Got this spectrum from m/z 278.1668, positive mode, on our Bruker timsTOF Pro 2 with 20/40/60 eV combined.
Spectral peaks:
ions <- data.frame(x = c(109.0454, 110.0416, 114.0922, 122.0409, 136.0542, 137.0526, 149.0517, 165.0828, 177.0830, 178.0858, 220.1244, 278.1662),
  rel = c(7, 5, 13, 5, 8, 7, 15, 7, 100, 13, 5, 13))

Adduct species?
[M+H]+
Molecular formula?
C15H20FN3O
Please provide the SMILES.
CCn1c(CN(CCO)C2CC2)nc2cc(F)ccc21
